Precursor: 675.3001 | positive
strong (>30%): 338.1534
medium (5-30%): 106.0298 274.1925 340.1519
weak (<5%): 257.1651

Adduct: [2M+H]+
Formula: C16H23N3O3S
Precursor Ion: C32H47N6O6S2+
Smiles: NS(=O)(=O)c1cc(C(=O)N2CCC(CC3CCCC3)C2)ccn1
Instrument: Bruker timsTOF Pro 2
Collision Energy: 20/40/60 eV combined
Ccs: 266.3
